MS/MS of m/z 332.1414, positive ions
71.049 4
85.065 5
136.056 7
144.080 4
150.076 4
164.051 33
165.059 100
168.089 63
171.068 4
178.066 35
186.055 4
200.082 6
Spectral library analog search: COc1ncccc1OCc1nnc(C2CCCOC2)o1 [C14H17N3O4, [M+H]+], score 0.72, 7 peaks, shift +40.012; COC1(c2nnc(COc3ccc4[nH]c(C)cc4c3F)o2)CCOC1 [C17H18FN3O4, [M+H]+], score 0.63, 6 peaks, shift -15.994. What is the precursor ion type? [M+H]+. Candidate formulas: C19H22ClNO2 (+0.7 ppm), C17H18FN3O3 (+2.7 ppm), C15H15F2N7 (-4.8 ppm), C10H15F2N9O2 (+7.4 ppm), C12H27ClNO5P (+7.8 ppm); 55 CHNOPSFCl formulas within 10 ppm. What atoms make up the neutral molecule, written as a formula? C17H18FN3O3. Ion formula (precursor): C17H19FN3O3+. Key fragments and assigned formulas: 178.066 C10H9FNO+; 168.089 C8H12N2O2+; 165.059 C9H8FNO+. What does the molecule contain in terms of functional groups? benzene ring, indole, aryl fluoride. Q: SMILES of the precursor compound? Cc1cc2c(F)c(OCc3nnc(C4CCCOC4)o3)ccc2[nH]1. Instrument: Bruker timsTOF Pro 2. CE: 40 eV. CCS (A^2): 177.8.
